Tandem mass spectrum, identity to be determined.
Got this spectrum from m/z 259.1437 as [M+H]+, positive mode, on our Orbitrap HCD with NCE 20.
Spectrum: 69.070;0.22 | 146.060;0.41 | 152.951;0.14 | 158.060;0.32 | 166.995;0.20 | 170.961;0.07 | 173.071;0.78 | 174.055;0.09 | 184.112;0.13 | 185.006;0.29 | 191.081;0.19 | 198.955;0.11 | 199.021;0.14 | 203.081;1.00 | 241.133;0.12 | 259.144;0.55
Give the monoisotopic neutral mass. 258.1368
Precursor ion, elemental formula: C15H19N2O2+
The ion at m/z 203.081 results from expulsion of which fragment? C4H8
Based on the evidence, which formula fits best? C15H18N2O2
How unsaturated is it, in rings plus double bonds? 8
Present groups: amide; benzene ring
Which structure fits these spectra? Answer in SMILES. C=C(C)CCNC(=O)C1CC(c2ccccc2)=NO1
